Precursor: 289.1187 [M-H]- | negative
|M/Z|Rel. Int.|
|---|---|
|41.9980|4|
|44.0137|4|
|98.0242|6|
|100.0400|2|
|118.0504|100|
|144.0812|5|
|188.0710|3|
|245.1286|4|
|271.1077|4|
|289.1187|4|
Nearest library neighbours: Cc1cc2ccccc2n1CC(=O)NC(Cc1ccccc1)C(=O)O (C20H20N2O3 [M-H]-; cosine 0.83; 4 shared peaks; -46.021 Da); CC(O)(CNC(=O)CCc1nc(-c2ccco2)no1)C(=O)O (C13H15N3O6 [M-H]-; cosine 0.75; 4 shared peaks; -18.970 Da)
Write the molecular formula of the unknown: C15H18N2O4
In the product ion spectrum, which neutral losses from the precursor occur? H2O (water) to 271.1077, CO2 (carbon dioxide) to 245.1286
Structure, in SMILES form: Cc1cc2ccccc2n1CC(=O)NC(CCO)C(=O)O
Instrument: Orbitrap ID-X
Which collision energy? NCE 30
